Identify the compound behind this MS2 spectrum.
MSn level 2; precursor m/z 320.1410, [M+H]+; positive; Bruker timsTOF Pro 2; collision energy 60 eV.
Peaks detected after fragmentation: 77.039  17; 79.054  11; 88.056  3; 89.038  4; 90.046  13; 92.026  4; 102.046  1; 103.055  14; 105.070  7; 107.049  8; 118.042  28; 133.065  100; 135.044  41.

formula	C16H18FN3O3
smiles	NC(=O)C1CC(F)CN1Cc1ncc(-c2ccc(OC)cc2)o1
